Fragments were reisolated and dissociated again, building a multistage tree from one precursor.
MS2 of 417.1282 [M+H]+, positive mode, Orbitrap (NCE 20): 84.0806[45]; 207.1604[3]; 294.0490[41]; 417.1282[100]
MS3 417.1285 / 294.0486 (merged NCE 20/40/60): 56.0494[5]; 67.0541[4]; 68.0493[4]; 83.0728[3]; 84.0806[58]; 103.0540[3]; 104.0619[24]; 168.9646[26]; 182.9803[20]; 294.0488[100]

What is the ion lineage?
C20H26BrN4O+, minus C6H9N3 gives C14H17BrNO+
1. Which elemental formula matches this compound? C20H25BrN4O
2. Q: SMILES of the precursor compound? Cc1cnc(N(C)C2CCCN(C(=O)CCc3ccccc3Br)C2)nc1
3. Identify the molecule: 3-(2-bromophenyl)-1-{3-[methyl(5-methylpyrimidin-2-yl)amino]piperidin-1-yl}propan-1-one
